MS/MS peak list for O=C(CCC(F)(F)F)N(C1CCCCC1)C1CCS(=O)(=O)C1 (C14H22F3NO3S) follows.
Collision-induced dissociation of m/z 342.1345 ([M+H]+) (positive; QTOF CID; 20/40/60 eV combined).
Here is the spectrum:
**High (above 30% of base peak)** 125.0212 [C4H4F3O+], 136.0431 [C4H10NO2S+], 218.1212 [C10H20NO2S+], 260.0568 [C8H13F3NO3S+]
**Mid (5-30%)** 77.0202 [C3H3F2+], 83.0861 [C6H11+], 97.0264 [C3H4F3+], 119.0166 [C4H7O2S+], 138.1282 [C9H16N+], 166.0477 [C6H7F3NO+], 242.0460 [C8H11F3NO2S+], 342.1350 [C14H23F3NO3S+]
Collision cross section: 169.9
